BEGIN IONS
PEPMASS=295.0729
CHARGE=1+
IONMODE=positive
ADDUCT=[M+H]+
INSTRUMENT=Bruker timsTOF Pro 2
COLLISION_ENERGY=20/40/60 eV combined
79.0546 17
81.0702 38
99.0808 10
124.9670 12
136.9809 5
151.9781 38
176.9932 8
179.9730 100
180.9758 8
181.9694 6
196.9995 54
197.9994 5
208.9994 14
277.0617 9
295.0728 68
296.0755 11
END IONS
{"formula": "C11H13F3N2O2S", "smiles": "O=C(NCC1CCCCO1)c1ncsc1C(F)(F)F"}
